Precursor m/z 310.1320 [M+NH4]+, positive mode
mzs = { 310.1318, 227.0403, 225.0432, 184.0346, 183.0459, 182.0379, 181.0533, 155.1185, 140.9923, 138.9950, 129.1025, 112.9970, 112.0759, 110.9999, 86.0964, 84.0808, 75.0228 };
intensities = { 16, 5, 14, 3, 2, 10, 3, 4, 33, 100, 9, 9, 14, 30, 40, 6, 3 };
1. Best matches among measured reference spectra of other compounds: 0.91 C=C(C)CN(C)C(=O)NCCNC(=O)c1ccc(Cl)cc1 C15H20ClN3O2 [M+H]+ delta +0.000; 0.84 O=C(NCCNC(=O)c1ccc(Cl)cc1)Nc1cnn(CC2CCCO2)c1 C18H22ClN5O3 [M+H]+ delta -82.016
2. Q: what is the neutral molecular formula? C15H17ClN2O2
3. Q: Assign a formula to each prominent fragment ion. 138.9950 C7H4ClO+, 110.9999 C6H4Cl+, 86.0964 C5H12N+
4. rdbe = 8
5. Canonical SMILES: CCOc1cc(Cl)ccc1NC(=O)C1(C#N)CCCC1
6. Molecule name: N-(4-chloro-2-ethoxyphenyl)-1-cyanocyclopentane-1-carboxamide
7. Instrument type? Bruker timsTOF Pro 2
8. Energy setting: stepped 20/40/60 eV
9. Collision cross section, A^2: 176.6
